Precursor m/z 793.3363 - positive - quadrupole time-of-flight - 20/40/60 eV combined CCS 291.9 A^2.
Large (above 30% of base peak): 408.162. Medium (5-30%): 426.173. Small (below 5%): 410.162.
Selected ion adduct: [2M+Na]+. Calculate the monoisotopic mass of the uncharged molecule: 385.1723. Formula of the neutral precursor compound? C19H28FNO4S.
